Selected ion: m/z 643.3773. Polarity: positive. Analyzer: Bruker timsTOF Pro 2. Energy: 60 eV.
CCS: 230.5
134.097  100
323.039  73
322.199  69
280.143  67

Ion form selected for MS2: [2M+H]+
State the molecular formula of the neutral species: C17H24FN3O2
Rings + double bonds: 7
What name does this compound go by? (3aR,7aS)-5-[(3-fluoro-5-methoxyphenyl)methyl]-1-(propan-2-yl)-octahydro-1H-imidazo[4,5-c]pyridin-2-one
Best-matching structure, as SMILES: COc1cc(F)cc(CN2CCC3C(C2)NC(=O)N3C(C)C)c1
